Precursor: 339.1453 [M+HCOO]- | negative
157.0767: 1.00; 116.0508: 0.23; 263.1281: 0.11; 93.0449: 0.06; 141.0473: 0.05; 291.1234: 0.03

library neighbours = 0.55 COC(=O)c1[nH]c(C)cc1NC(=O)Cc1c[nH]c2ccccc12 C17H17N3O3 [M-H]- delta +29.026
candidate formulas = C9H22N6O3S (-1.1 ppm), C9H19F5N4O (-2.7 ppm), C17H18N4O (-3.3 ppm), C14H27FOS2 (-5.6 ppm), C9H19FN6O4 (+6.5 ppm); 20 CHNOPSFCl formulas within 10 ppm
formula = C17H18N4O
fragments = 263.1281 C16H15N4-; 157.0767 C10H9N2-; 93.0449 C5H5N2-
name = (3-{[(3-methyl-1-phenyl-1H-pyrazol-4-yl)methyl]amino}pyridin-4-yl)methanol
smiles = Cc1nn(-c2ccccc2)cc1CNc1cnccc1CO
instrument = Bruker timsTOF Pro 2
collision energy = 40 eV
ccs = 193.8
